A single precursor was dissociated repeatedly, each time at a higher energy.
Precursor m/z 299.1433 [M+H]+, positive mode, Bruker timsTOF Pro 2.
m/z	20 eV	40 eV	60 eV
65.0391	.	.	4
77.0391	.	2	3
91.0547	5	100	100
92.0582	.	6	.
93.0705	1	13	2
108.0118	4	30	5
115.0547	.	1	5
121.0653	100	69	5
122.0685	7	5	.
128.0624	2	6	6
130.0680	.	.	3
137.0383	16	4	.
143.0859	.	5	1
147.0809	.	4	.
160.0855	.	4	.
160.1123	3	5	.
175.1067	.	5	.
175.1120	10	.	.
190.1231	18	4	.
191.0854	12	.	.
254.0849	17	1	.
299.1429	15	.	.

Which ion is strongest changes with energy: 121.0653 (C8H9O+) at the low end, 91.0547 (C7H7+) at the high end.
Key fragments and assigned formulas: 254.0849 C12H16NO3S+; 191.0854 C7H15N2O2S+; 190.1231 C12H16NO+; 175.1120 C12H15O+; 121.0653 C8H9O+; 108.0118 C2H6NO2S+; 93.0705 C7H9+; 91.0547 C7H7+. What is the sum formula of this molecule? C14H22N2O3S. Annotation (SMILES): COc1ccccc1CC1CCCN1S(=O)(=O)N(C)C.
